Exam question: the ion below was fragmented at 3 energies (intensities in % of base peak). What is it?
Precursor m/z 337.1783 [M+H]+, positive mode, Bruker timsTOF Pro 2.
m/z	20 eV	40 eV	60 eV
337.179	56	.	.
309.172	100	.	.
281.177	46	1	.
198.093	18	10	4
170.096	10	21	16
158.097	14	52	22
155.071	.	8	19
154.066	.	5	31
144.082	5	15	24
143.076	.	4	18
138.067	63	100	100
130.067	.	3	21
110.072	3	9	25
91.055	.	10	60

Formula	C18H20N6O
Smiles	n1c(C)cc(NC(=O)c2nnn(-c3ccc(C)cc3)c2C2CC2)n1C
